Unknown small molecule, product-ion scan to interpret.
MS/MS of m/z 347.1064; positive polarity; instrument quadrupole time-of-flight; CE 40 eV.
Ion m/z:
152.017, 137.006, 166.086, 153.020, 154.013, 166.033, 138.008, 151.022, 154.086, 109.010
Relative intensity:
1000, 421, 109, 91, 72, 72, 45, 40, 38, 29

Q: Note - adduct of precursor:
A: [M+H]+
Q: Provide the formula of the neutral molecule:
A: C17H18N2O4S
Q: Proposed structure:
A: COc1cc(NC(=O)c2ccccc2SCC(N)=O)cc(OC)c1
Q: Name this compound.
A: 2-[(carbamoylmethyl)sulfanyl]-N-(3,5-dimethoxyphenyl)benzamide
